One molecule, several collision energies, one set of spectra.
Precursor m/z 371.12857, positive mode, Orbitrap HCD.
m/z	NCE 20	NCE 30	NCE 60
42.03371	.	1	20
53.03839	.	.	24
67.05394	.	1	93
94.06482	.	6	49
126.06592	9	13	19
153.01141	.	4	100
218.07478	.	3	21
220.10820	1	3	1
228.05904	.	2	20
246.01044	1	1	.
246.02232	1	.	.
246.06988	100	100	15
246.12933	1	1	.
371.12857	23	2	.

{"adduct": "[M+H]+", "formula": "C17H18N6O2S", "smiles": "O=C(Nc1cc(OC)ncn1)C1CCCN(c2ncnc3sccc23)C1"}
